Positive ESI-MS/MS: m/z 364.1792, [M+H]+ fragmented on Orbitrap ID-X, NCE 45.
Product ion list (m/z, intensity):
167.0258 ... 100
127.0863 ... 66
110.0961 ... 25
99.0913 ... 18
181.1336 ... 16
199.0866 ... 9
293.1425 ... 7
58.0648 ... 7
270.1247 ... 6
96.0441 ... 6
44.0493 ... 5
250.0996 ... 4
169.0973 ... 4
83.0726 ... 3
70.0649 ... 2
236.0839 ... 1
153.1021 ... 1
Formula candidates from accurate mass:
C19H26ClN3O2 (+1.6 ppm), C14H27Cl2N7 (+3.9 ppm), C17H22F5N3 (-4.0 ppm); 28 CHNOPSFCl formulas within 5 ppm
MolecularFormula:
C19H26ClN3O2
The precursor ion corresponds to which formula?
C19H27ClN3O2+
Which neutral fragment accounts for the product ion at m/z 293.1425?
C3H5NO
Molecular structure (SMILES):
Cc1cc(Cl)c(C(=O)NC2CCN(C3CCN(C)C3=O)CC2)cc1C
